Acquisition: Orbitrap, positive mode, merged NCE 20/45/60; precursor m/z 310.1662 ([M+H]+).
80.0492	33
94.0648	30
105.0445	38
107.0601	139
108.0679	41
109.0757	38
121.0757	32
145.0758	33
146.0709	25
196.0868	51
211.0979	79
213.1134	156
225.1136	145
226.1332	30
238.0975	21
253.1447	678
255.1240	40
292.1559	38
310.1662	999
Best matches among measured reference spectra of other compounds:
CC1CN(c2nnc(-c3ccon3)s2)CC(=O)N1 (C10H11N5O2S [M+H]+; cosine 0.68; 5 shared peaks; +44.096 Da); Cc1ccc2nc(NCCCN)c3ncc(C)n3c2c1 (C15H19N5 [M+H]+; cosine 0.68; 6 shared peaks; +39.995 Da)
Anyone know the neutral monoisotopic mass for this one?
309.1590
Formula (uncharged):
C17H19N5O
Ion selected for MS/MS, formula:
C17H20N5O+
Fragment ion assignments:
253.1447 C15H17N4+, 225.1136 C13H13N4+, 213.1134 C12H13N4+, 211.0979 C12H11N4+, 196.0868 C12H10N3+
What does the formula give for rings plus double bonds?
11
Tentative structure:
CC1=NOC(CNc2nc(-c3cccnc3)nc3c2CCC3)C1
